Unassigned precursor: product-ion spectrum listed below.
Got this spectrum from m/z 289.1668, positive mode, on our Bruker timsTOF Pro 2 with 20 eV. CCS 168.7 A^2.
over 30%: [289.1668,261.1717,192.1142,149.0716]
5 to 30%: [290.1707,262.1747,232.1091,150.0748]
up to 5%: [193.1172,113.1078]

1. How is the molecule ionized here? [M+H]+
2. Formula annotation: C15H20N4O2
3. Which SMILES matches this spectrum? O=C(c1[nH]nc2c1CCCC2)N1CCN(C2CC2)C(=O)C1
